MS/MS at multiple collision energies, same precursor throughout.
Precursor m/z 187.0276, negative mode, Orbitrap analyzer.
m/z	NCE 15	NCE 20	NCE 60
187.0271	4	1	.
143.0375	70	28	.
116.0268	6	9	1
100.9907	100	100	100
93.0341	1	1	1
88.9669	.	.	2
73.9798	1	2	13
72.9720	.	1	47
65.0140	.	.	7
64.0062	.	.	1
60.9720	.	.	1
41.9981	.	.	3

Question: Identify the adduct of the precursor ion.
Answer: [M-H]-
Question: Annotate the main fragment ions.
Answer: 143.0375 C6H8ClN2-; 100.9907 C3H2ClN2-
Question: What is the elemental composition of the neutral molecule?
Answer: C7H9ClN2O2
Question: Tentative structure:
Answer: CC(C)n1ncc(Cl)c1C(=O)O
